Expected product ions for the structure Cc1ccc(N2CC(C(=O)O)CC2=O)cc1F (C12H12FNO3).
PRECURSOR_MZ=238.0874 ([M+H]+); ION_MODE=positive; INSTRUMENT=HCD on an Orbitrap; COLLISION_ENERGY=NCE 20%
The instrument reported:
(138.0713 95)
(192.0818 16)
(220.0766 5)
(238.0872 100)
